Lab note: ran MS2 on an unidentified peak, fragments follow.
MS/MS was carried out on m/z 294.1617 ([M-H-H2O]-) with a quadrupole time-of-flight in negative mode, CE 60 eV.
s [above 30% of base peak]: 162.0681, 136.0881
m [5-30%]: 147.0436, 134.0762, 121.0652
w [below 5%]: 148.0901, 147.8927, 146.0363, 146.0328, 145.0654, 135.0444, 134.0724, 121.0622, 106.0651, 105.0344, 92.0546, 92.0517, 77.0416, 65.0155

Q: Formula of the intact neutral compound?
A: C18H23N3O2
Q: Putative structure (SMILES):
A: COc1ccccc1C(C)CC(=O)NC1CCc2nccn2C1
